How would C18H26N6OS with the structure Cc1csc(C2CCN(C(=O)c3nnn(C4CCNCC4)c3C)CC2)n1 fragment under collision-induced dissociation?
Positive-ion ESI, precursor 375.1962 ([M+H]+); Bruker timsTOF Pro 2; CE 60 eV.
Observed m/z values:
mz[82.0658] = 0.811 <C5H8N+> | mz[84.0448] = 0.411 <C4H6NO+> | mz[84.0811] = 1.000 <C5H10N+> | mz[94.0651] = 0.196 <C6H8N+> | mz[100.0219] = 0.729 <C4H6NS+> | mz[108.0820] = 0.176 | mz[110.0344] = 0.288 <C4H4N3O+> | mz[112.0223] = 0.346 <C5H6NS+> | mz[136.0762] = 0.285 | mz[152.0526] = 0.216 <C8H10NS+> | mz[166.0694] = 0.218 <C9H12NS+> | mz[183.0953] = 0.281 <C9H15N2S+>
Ion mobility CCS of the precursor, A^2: 191.0
